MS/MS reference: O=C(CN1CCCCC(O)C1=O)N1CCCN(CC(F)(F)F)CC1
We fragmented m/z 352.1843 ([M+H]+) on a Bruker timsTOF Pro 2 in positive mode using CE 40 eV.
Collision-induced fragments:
abundant (30-100%) at m/z 114.092; 142.087.
less abundant (5-30%) at m/z 170.082; 183.111; 85.065.
low abundance (0-5%) at m/z 70.065.
Collision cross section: 169.7
